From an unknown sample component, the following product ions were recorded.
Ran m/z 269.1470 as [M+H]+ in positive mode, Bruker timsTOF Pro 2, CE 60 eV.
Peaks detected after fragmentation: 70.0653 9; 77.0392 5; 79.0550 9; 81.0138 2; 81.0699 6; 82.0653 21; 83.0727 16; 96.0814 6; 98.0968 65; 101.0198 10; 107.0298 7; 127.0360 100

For [M+H]+ the neutral molecule weighs 269.1470 - 1.0073 = 268.1397.
Filtering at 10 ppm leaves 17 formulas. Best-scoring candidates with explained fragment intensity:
C9H16N8O2 +0.4 ppm, 97%
C11H19F3N2O2 -0.5 ppm, 95%
C14H18F2N2O +3.7 ppm, 100%
The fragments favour C14H18F2N2O (+3.7 ppm; RDBE 6).
Fragment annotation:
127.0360 C7H5F2+, loss of C7H14N2O
98.0968 C6H12N+, loss of C8H7F2NO
83.0727 C5H9N+, loss of C9H10F2NO
82.0653 C5H8N+, loss of C9H11F2NO
70.0653 C4H8N+, loss of C10H11F2NO
The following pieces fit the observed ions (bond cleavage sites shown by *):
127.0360 *Cc1c(F)cccc1F
98.0968 *C1CCCNC1C
83.0727 *C1CCCNC1*
82.0653 *C1CCCNC1*
Identified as 2-(2,6-difluorophenyl)-N-(2-methylpiperidin-3-yl)acetamide (C14H18F2N2O); SMILES: CC1NCCCC1NC(=O)Cc1c(F)cccc1F
